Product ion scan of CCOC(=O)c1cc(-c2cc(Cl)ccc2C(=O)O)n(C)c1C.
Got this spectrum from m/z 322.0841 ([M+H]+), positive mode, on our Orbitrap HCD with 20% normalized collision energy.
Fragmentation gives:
- large [30-100%]: 232.0519 [C13H11ClNO+], 276.0421 [C14H11ClNO3+]
- medium [5-30%]: 304.0736 [C16H15ClNO3+], 322.0839 [C16H17ClNO4+]
